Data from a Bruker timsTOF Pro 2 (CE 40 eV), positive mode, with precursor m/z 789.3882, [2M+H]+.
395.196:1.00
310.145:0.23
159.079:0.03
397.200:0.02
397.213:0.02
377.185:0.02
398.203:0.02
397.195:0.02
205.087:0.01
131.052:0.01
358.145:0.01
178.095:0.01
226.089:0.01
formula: C23H26N2O4
smiles: O=C(Nc1cccc(CN2CCCC2=O)c1)c1ccc(OCC2CCCO2)cc1
